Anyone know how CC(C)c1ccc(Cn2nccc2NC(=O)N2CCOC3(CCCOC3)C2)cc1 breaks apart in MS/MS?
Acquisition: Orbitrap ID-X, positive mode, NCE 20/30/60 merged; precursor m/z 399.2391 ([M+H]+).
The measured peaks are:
```text
[74.0598]=82;
[79.0539]=27;
[91.0539]=95;
[93.0695]=24;
[97.0646]=165;
[105.0695]=509;
[117.0696]=24;
[118.0773]=40;
[131.0852]=43;
[133.1010]=999;
[158.1174]=116;
[202.1073]=32;
[242.1289]=34;
[399.2390]=211
```
